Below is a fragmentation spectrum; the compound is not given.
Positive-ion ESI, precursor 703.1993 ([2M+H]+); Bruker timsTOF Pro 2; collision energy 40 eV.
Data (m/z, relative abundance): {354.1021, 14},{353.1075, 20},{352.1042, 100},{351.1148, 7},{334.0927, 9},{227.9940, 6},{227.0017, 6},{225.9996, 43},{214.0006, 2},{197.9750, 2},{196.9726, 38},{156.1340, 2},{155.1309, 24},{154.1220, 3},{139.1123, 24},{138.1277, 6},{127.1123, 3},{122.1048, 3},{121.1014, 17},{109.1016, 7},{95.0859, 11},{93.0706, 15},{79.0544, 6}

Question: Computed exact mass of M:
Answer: 351.0963
Question: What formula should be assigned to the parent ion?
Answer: C34H43N2O6S4+
Question: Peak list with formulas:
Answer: 352.1042 C17H22NO3S2+, 225.9996 C9H8NO2S2+, 196.9726 C8H5O2S2+
Question: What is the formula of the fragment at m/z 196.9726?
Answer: C8H5O2S2+
Question: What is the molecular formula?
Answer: C17H21NO3S2
Question: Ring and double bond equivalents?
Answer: 8
Question: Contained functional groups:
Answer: sulfonamide; benzene ring; thiophene
Question: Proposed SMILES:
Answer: O=S(=O)(NCC1CCOC2(CCC2)C1)c1csc2ccccc12
